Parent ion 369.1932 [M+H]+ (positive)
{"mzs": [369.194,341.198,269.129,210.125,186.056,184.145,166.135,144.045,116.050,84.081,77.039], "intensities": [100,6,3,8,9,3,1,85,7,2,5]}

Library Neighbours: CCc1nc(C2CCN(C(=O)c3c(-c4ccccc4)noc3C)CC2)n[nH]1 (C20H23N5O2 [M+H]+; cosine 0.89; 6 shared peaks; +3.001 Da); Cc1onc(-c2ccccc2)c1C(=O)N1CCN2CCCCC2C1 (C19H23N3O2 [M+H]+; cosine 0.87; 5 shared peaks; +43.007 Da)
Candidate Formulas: C20H24N4O3 (+2.9 ppm), C14H26F2N4O5 (-3.3 ppm), C10H22F6N8 (-3.4 ppm), C12H29ClN8OS (-3.9 ppm), C18H34Cl2O3 (-7.0 ppm); 56 CHNOPSFCl formulas within 10 ppm
Formula: C20H24N4O3
Smiles: Cc1onc(-c2ccccc2)c1C(=O)N1CCCC(N2CCNCC2=O)C1
Instrument: Bruker timsTOF Pro 2
Collision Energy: 20/40/60 eV combined
Ccs: 183.1
